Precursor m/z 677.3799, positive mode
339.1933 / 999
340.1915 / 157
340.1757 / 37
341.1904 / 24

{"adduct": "[2M+H]+", "formula": "C18H22N6O", "precursor_ion": "C36H45N12O2+", "instrument": "Bruker timsTOF Pro 2", "collision_energy": "20 eV", "ccs": "282.0"}
